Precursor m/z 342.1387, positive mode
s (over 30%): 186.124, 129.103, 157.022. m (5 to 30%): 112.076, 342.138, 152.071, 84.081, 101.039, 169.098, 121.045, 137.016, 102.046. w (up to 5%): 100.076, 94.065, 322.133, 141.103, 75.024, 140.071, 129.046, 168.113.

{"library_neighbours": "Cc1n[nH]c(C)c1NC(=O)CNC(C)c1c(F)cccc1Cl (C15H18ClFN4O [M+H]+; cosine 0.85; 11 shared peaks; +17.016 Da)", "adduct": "[M+H]+", "neutral_mass": "341.1306", "formula": "C16H21ClFN3O2", "precursor_ion": "C16H22ClFN3O2+", "fragments": "186.124 C8H16N3O2+; 157.022 C8H7ClF+; 152.071 C8H10NO2+; 129.103 C6H13N2O+; 112.076 C6H10NO+", "rdbe": "7", "smiles": "CC(NCC(=O)N1CCCC(C(N)=O)C1)c1ccc(F)c(Cl)c1", "instrument": "Bruker timsTOF Pro 2", "collision_energy": "stepped 20/40/60 eV", "ccs": "179.5"}
